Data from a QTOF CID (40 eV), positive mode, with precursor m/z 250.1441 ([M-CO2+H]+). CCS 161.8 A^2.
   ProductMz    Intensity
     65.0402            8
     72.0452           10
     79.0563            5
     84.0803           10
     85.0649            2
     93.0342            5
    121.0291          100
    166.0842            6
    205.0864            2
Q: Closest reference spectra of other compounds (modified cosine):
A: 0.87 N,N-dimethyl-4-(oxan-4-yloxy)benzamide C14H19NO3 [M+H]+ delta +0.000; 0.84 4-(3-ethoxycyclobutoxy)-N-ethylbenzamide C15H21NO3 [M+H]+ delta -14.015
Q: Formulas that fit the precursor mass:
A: C15H19NO5 (+1.1 ppm), C8H16F5N5O (-2.9 ppm), C10H20ClN5O3 (+4.0 ppm), C8H16FN7O4 (+6.4 ppm), C13H18F3NO3 (+9.5 ppm); 22 CHNOPSFCl formulas within 10 ppm
Q: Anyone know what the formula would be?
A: C15H19NO5
Q: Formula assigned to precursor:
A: C14H20NO3+
Q: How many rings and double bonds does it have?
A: 7
Q: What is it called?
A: 3-({4-[(oxolan-2-yl)methoxy]phenyl}formamido)propanoic acid
Q: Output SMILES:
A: O=C(O)CCNC(=O)c1ccc(OCC2CCCO2)cc1
